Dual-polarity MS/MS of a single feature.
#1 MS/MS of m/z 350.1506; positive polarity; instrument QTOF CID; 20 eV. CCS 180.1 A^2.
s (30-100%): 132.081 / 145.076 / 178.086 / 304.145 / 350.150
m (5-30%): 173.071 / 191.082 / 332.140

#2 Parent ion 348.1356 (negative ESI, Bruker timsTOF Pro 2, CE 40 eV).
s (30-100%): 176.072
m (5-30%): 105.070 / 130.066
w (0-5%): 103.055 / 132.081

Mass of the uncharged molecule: 349.1433 from 350.1506 as [M+H]+, 349.1429 from 348.1356 as [M-H]-.
Formula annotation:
C20H19N3O3
Main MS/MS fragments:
from the [M+H]+ precursor, 304.145 C19H18N3O+, 178.086 C10H12NO2+, 173.071 C10H9N2O+, 145.076 C9H9N2+, 132.081 C9H10N+
Identify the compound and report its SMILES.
Cn1nc(CC(=O)N2Cc3ccccc3CC2C(=O)O)c2ccccc21
